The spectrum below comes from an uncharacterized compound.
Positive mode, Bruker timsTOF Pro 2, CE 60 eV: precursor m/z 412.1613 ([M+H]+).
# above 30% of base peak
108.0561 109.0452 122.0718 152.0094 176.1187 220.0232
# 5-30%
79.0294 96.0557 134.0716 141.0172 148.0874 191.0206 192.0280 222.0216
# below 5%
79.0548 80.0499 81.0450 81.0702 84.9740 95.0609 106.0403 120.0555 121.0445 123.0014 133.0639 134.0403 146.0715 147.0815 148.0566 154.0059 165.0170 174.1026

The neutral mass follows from [M+H]+ as 412.1613 - 1.0073 = 411.1540 Da.
Formula: C21H22FN5OS, +2.7 ppm, RDBE 13 (one of 140 candidates at 10 ppm).
MS2 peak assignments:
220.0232 C11H7FNOS+, loss of C10H16N4
192.0280 C10H7FNS+, loss of C11H16N4O
176.1187 C10H14N3+, loss of C11H9FN2OS
148.0874 C8H10N3+, loss of C13H13FN2OS
122.0718 C6H8N3+, loss of C15H15FN2OS
109.0452 C7H6F+, loss of C14H17N5OS; fluorobenzyl
108.0561 C5H6N3+, loss of C16H17FN2OS
Substructure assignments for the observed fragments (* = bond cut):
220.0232 *C(=O)c1csc(Cc2ccccc2F)n1
192.0280 *c1csc(Cc2ccccc2F)n1
176.1187 *CC1CCN(c2ncccn2)CC1
148.0874 *CCN(CC*)c1ncccn1
Structure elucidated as c1cnc(N2CCC(CNC(=O)c3csc(Cc4ccccc4F)n3)CC2)nc1; its formula is C21H22FN5OS.
